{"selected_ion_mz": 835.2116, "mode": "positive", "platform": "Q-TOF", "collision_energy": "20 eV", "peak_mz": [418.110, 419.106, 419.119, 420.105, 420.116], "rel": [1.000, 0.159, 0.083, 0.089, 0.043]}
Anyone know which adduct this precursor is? [2M+H]+. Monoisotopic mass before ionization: 417.1028. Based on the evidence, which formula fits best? C16H23N3O6S2. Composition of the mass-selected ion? C32H47N6O12S4+. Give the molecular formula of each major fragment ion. 418.110 C16H24N3O6S2+.
